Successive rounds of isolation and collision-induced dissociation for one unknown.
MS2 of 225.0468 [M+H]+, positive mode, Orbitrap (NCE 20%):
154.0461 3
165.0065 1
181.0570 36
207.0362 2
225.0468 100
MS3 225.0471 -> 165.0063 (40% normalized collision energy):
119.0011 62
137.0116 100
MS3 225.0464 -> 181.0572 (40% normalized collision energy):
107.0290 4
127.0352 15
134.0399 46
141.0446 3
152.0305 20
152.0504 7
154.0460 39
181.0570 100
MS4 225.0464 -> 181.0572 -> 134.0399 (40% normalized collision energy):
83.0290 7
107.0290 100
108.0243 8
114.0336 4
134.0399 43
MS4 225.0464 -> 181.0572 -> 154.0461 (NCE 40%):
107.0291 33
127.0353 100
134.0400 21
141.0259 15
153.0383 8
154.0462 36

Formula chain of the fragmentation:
C10H7F2N2O2+ -(CO2)-> C9H7F2N2+ -(CH2FN)-> C8H5FN+
C10H7F2N2O2+ -(CO2)-> C9H7F2N2+ -(CHN)-> C8H6F2N+
formula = C10H6F2N2O2
smiles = c1(-c2c(F)cccc2F)[nH]ncc1C(=O)O
